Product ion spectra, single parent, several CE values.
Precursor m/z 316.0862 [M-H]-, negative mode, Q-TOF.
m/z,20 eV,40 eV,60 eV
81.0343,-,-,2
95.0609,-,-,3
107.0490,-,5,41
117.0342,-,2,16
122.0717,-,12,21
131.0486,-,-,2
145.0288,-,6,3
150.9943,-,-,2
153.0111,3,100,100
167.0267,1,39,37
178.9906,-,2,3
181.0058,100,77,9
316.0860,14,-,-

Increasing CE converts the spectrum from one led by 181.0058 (C9H6ClO2-) to one led by 153.0111 (C8H6ClO-).
Fragments: 181.0058 C9H6ClO2-, 167.0267 C9H8ClO-, 153.0111 C8H6ClO-, 122.0717 C6H8N3-, 117.0342 C8H5O-, 107.0490 C7H7O-
Formula: C16H16ClN3O2
Smiles: CCc1ncc(NC(=O)C2COc3ccc(Cl)cc3C2)cn1
